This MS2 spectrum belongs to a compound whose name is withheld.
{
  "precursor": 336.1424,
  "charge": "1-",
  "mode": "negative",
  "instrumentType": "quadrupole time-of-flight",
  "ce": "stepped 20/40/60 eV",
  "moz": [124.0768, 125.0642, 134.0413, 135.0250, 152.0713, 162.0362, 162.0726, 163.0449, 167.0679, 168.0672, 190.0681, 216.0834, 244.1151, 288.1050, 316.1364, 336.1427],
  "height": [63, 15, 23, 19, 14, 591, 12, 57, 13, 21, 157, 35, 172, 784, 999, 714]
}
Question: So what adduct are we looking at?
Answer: [M-H]-
Question: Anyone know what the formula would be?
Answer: C18H21F2NO3
Question: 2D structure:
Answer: O=C(O)C1CCC(NC(=O)C2(c3c(F)cccc3F)CCC2)CC1
